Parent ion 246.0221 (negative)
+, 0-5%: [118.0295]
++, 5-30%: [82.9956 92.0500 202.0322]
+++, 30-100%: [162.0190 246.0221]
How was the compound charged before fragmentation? [M-H]-. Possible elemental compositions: C7H10ClN5OS (-0.3 ppm), C7H9F4NO2S (+1.5 ppm), C10H11F2NS2 (-2.9 ppm), C12H9NO3S (-3.8 ppm), C6H8F3NO6 (-4.0 ppm); 11 CHNOPSFCl formulas within 5 ppm. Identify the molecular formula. C12H9NO3S. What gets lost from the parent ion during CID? CO2 (carbon dioxide) to 202.0322. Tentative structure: c1ccc(C(=O)Nc2ccc(C(=O)O)cc2)s1. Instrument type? Orbitrap ID-X. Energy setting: NCE 20.
